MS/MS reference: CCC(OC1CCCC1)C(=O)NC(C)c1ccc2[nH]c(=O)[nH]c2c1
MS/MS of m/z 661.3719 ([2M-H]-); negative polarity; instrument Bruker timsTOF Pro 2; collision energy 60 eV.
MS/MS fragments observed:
[102.0566, 83] C4H8NO2-|[159.0559, 999] C9H7N2O-|[170.1186, 108] C9H16NO2-|[330.1816, 387] C18H24N3O3-
CCS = 259.9
